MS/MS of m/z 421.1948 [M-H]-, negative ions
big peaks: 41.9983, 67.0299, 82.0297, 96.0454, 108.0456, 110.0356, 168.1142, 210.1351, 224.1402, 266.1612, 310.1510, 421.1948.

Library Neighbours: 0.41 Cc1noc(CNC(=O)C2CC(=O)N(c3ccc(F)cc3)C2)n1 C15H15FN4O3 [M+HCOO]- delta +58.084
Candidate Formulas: C17H26N8O5 (-1.3 ppm), C25H30N2O2S (-1.7 ppm), C19H29F3N2O5 (-1.8 ppm), C14H32F2N4O6S (+2.4 ppm); 57 CHNOPSFCl formulas within 5 ppm
Formula: C17H26N8O5
Fragments: 110.0356 C4H4N3O-; 96.0454 C5H6NO-; 41.9983 CNO-
Smiles: CN(CCC(N)CC(=O)NC1C=CC(n2ccc(N)nc2=O)OC1C(=O)O)C(=N)N
Name: Blasticidin S
Reported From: Streptomyces griseochromogenes, Streptomyces morookaense, Streptomyces lividans, Streptomyces griseus, among others
Instrument: Orbitrap ID-X, MSn scans merged into one pseudo-MS2
Collision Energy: stepped or merged NCE 20/30/40/60
